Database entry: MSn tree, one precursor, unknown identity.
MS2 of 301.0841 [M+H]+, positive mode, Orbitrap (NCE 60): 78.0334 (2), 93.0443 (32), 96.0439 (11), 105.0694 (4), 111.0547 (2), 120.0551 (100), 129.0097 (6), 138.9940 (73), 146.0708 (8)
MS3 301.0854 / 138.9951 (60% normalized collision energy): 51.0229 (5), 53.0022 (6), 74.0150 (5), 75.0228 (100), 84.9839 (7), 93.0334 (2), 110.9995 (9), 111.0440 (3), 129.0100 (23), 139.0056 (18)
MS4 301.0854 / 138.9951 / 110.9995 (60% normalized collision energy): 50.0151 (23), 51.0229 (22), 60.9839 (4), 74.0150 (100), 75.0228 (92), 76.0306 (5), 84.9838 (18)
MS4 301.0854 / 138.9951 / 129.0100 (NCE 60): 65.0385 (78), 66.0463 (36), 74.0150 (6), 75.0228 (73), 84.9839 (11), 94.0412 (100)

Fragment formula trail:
C15H14ClN4O+, minus C8H10N4 gives C7H4ClO+, minus CO gives C6H4Cl+
- Which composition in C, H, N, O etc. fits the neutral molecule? C15H13ClN4O
- Can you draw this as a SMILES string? CC(NC(=O)c1ccc(Cl)cc1)c1nnc2ccccn12
